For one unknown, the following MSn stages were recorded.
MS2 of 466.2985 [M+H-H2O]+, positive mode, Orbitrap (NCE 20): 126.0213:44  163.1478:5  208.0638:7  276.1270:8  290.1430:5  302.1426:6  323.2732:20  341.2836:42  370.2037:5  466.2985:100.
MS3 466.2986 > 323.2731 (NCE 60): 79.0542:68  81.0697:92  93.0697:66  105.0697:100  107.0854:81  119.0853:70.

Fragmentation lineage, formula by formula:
C26H44NO4S+ -(C2H9NO4S)-> C24H35+
1. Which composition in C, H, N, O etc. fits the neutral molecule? C26H45NO5S
2. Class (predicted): Lipids and lipid-like molecules / Steroids and steroid derivatives
3. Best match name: Taurolithocholic acid
4. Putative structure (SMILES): N(CCS(=O)(=O)O)C(=O)CCC(C)C1CCC2C3CCC4CC(O)CCC4(C)C3CCC12C
